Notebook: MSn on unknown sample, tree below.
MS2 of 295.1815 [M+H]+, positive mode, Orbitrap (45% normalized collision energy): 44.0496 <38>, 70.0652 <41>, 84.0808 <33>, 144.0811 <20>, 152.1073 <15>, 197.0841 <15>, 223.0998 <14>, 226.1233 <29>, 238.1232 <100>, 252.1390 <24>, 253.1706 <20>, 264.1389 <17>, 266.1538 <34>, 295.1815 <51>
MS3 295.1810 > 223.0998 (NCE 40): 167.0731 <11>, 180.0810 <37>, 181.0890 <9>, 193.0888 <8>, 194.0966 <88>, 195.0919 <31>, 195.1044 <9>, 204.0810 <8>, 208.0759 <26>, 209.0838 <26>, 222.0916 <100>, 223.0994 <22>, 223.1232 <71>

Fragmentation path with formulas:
C19H23N2O+ -(C4H10N)-> C15H13NO+
{"formula": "C19H22N2O", "np_class": "Alkaloids / Tryptophan alkaloids", "smiles": "CCC12CCCN3CCc4c(n(c5ccccc45)C(=O)C1)C32", "name": "eburnamonine", "main_family": "Apocynaceae"}
